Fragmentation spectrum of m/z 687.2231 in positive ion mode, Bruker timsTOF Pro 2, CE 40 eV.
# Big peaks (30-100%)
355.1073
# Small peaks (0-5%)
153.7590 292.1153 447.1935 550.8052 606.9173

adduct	[2M+Na]+
formula	C17H17FN2O4
